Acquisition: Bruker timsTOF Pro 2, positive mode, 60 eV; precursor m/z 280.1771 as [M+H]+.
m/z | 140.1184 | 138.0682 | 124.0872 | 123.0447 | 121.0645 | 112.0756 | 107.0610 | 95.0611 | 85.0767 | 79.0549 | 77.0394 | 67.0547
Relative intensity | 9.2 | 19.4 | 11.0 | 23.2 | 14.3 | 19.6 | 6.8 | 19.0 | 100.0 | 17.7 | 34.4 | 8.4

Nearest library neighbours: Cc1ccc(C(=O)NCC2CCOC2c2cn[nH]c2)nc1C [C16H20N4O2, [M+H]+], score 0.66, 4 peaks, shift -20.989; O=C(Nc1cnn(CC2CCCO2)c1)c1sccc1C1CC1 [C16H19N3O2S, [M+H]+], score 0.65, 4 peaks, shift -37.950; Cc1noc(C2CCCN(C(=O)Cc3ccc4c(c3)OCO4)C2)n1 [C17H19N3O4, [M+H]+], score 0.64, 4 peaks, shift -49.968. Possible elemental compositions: C13H21N5O2 (+1.1 ppm), C10H22FN5O3 (-3.0 ppm), C12H25NO6 (+5.9 ppm); 8 CHNOPSFCl formulas within 10 ppm. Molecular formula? C13H21N5O2. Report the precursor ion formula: C13H22N5O2+. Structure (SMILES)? CCn1nc(C)c(NC(=O)CN2CCNCC2=O)c1C.
